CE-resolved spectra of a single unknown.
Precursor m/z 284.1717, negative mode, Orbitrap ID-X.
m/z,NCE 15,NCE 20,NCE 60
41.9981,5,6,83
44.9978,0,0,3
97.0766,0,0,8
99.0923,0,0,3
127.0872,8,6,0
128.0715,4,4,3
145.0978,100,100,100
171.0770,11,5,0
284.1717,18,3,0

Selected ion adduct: [M-H]-. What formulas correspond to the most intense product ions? 171.0770 C7H11N2O3-; 145.0978 C6H13N2O2-; 41.9981 CNO-. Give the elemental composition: C12H23N5O3. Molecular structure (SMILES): CC1(CCCNC(=O)NCCCCC(N)C(=O)O)N=N1. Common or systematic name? DiZPK.
